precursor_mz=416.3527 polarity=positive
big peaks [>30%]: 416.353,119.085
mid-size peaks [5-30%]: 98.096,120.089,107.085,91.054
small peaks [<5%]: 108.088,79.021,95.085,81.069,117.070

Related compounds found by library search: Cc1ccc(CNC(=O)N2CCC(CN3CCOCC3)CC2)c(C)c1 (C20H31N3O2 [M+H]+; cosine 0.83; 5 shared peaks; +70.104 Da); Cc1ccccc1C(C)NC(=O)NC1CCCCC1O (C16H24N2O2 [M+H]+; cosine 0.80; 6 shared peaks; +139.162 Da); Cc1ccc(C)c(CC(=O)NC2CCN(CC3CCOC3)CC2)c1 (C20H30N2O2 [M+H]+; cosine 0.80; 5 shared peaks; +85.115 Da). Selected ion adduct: [M+H]+. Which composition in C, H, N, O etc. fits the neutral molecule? C27H45NO2. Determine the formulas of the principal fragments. 119.085 C9H11+; 107.085 C8H11+; 98.096 C6H12N+. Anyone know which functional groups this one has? alcohol; tertiary amine; piperidine. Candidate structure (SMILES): C12CC(O)CCC1(C)C1CC3C4CN5CC(C)CCC5C(C)C4CCC3C1CC2O. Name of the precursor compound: Hupehenine. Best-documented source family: Liliaceae. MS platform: Orbitrap ID-X. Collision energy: NCE 60%.
